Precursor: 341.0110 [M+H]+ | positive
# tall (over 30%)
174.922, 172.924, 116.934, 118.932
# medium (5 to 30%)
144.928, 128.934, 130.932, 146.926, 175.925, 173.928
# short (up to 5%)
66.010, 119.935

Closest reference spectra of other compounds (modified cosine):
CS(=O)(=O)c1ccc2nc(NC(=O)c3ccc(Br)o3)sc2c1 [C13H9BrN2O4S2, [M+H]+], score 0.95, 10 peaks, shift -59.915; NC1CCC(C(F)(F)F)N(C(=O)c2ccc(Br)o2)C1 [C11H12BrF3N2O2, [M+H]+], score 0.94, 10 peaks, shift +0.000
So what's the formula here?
C11H12BrF3N2O2
Peak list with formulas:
172.924 C5H2BrO2+; 144.928 C4H2BrO+; 116.934 C3H2Br+
In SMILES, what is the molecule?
NC1CCC(C(F)(F)F)N(C(=O)c2occc2Br)C1
Instrument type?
Bruker timsTOF Pro 2
Which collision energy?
60 eV
CCS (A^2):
157.7
